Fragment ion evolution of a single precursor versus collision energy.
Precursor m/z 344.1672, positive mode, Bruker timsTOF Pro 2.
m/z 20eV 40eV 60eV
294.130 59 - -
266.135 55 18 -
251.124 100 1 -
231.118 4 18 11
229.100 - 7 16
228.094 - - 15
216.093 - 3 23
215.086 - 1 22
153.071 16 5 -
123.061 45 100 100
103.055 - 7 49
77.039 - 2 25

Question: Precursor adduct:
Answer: [M+H]+
Question: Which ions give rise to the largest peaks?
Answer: 294.130 C19H17FNO+, 266.135 C18H17FN+, 153.071 C9H10FO+, 123.061 C8H8F+, 103.055 C8H7+
Question: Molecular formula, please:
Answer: C20H22FNO3
Question: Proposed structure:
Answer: COCc1cc(CNC(=O)C2(O)CCc3ccccc3C2)ccc1F
Question: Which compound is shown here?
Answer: N-{[4-fluoro-3-(methoxymethyl)phenyl]methyl}-2-hydroxy-1,2,3,4-tetrahydronaphthalene-2-carboxamide
